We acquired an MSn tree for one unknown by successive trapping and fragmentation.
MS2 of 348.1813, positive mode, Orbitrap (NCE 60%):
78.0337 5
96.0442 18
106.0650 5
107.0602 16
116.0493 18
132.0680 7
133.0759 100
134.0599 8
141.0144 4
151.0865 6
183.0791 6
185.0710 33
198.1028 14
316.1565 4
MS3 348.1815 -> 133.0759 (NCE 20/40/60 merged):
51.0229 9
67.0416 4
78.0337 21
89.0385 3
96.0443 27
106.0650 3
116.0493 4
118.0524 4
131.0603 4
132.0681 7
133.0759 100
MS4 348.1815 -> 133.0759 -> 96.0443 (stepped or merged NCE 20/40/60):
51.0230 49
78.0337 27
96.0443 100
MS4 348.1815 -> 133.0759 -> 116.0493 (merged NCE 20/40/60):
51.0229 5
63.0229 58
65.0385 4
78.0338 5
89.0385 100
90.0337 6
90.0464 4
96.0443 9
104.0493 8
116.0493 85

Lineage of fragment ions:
C20H22N5O+ -(C12H13N3O)-> C8H9N2+ -(H3N)-> C8H6N+
The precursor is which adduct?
[M+H]+
Deduce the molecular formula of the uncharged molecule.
C20H21N5O
Candidate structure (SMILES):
CN(C(=O)c1cc(-c2ccccc2)nn1C)C1CN(c2ccccn2)C1
